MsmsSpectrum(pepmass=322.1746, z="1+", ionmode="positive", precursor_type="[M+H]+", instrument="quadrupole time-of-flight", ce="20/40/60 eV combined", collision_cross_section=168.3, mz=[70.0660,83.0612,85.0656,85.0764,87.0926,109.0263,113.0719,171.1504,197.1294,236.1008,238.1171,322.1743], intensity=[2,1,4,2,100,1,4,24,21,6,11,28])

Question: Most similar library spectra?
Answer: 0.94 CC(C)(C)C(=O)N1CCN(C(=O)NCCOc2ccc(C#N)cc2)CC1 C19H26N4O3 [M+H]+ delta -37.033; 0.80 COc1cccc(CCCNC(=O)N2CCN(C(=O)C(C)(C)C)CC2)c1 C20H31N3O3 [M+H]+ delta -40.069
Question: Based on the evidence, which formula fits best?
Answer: C14H22F3N3O2
Question: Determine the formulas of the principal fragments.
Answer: 238.1171 C9H15F3N3O+, 236.1008 C9H13F3N3O+, 197.1294 C10H17N2O2+, 171.1504 C9H19N2O+, 113.0719 C5H9N2O+, 87.0926 C4H11N2+, 85.0656 C5H9O+
Question: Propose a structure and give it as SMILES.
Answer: CC(C)(C)C(=O)N1CCN(C(=O)NC2(C(F)(F)F)CC2)CC1
